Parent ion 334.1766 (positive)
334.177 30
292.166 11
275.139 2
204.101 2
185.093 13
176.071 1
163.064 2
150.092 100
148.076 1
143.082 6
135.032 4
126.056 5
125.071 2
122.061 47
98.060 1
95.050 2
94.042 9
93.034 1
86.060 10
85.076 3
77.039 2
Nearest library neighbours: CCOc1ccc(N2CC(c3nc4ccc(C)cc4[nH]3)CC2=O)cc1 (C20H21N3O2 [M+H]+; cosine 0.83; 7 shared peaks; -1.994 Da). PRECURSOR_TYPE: [M+H]+. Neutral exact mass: 333.1689. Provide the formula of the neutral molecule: C17H23N3O4. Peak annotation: 185.093 C8H13N2O3+; 150.092 C9H12NO+; 122.061 C7H8NO+. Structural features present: amide; lactam; benzene ring. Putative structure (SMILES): CCOc1ccc(N2CC(C(=O)NCCNC(C)=O)CC2=O)cc1. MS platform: Bruker timsTOF Pro 2. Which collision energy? stepped 20/40/60 eV. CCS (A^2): 179.5.
